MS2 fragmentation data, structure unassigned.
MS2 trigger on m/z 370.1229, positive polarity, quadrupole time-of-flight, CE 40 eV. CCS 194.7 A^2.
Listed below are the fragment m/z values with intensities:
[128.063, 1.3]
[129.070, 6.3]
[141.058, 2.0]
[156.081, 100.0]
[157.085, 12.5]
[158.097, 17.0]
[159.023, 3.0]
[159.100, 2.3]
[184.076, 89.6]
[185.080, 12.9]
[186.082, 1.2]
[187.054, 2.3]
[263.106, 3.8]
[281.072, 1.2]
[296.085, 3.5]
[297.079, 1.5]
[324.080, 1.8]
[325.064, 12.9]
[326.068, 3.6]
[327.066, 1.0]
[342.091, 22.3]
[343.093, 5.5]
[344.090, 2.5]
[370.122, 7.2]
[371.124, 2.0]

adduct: [M+H]+
formula: C19H19N3O3S
smiles: c12ccc(C)cc1cc(C(=O)Nc1nc(C)c(C(=O)OCC)s1)c(C)n2
